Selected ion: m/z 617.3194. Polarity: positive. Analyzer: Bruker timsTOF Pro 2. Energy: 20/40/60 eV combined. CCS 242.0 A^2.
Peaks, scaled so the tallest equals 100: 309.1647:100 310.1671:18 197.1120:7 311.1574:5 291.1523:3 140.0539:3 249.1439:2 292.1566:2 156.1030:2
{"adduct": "[2M+H]+", "formula": "C16H24N2O2S", "smiles": "Cc1nc(C2CCCN(CC3(CC(=O)O)CC3)C2)sc1C"}
